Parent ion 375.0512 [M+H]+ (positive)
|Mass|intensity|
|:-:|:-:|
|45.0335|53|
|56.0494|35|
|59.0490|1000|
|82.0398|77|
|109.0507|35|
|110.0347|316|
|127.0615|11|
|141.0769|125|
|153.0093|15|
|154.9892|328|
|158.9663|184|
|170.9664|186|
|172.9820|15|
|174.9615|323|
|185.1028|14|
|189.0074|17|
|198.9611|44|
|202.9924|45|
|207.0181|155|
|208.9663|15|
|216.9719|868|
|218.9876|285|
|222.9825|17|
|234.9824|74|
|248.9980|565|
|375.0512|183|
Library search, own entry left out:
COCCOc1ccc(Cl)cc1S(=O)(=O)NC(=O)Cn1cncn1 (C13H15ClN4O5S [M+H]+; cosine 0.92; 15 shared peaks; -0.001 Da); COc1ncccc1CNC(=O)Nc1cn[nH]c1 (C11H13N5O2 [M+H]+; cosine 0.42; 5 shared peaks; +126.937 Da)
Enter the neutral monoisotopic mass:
374.0452
Formula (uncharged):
C13H15ClN4O5S
Q: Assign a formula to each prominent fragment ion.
248.9980 C9H10ClO4S+; 216.9719 C8H6ClO3S+; 59.0490 C3H7O+
Inferred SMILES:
COCCOc1ccc(Cl)cc1S(=O)(=O)NC(=O)c1cnnn1C
Instrument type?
Orbitrap ID-X
CE:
NCE 20%
